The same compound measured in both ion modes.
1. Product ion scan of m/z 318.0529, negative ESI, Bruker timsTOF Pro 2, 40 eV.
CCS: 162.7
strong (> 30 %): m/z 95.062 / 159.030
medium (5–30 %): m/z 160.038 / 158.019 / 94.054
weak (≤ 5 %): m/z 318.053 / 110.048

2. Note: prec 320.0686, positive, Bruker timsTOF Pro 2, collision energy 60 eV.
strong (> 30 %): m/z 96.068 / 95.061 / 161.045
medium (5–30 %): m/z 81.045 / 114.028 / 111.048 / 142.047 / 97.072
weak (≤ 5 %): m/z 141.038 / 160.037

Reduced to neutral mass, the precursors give 319.0602 from 318.0529 as [M-H]-, 319.0613 from 320.0686 as [M+H]+.
1. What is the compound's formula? C12H12F3N3O2S
2. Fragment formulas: from the [M-H]- precursor, 160.038 C7H5F3N-, 95.062 C5H7N2-, 94.054 C5H6N2-
3. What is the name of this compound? 3,5-dimethyl-N-[3-(trifluoromethyl)phenyl]-1H-pyrazole-4-sulfonamide
4. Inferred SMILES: O=S(=O)(Nc1cccc(C(F)(F)F)c1)c1c(C)n[nH]c1C
